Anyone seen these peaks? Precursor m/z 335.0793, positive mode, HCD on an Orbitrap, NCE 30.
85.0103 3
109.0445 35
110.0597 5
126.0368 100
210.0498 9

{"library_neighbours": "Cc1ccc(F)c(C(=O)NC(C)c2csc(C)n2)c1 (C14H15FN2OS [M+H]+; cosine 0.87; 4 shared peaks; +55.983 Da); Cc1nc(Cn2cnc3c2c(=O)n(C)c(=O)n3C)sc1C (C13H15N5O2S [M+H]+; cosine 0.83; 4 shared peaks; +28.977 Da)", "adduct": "[M+H]+", "candidate_formulas": "C15H15FN4S2 (-0.6 ppm), C15H7FN8O (-2.0 ppm), C8H13F3N4O7 (-4.8 ppm); 48 CHNOPSFCl formulas within 5 ppm", "formula": "C15H15FN4S2", "fragments": "210.0498 C9H9FN3S+; 126.0368 C6H8NS+; 109.0445 C7H6F+; 85.0103 C4H5S+", "rdbe": "10", "smiles": "Cc1ccsc1CNn1cnnc1SCc1ccccc1F"}
